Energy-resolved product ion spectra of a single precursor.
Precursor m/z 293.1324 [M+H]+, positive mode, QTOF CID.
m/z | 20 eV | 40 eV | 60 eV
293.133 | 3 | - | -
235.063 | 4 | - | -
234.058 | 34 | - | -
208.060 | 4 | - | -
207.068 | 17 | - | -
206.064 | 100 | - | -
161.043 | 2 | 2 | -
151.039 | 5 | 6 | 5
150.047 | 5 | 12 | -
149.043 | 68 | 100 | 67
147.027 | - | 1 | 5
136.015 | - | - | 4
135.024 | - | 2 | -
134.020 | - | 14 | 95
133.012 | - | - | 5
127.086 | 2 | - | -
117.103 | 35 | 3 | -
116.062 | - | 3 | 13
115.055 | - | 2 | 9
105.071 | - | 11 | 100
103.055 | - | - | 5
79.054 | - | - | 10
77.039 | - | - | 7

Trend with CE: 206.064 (C11H12NOS+) dominant early, 105.071 (C8H9+) dominant late.
1. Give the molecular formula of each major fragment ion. 234.058 C12H12NO2S+; 206.064 C11H12NOS+; 149.043 C9H9S+; 134.020 C8H6S+; 117.103 C5H13N2O+; 116.062 C9H8+; 105.071 C8H9+
2. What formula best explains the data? C15H20N2O2S
3. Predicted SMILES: Cc1ccc2c(c1)SC(C(=O)NCC(=O)NC(C)C)C2
